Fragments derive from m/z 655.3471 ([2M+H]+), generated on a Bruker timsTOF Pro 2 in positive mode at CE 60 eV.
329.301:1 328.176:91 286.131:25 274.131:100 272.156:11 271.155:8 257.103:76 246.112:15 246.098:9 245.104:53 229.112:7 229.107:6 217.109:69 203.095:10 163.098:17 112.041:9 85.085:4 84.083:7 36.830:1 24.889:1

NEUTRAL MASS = 327.1695
FORMULA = C17H21N5O2
FRAGMENTS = 328.176 C17H22N5O2+; 274.131 C13H16N5O2+; 257.103 C13H13N4O2+
GROUPS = amide; lactam; pyridine; pyrazole
SMILES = Cc1nn(C)c2ncc(NC(=O)C3CC(=O)N(CC4CC4)C3)cc12
NAME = 1-(cyclopropylmethyl)-N-{1,3-dimethyl-1H-pyrazolo[3,4-b]pyridin-5-yl}-5-oxopyrrolidine-3-carboxamide
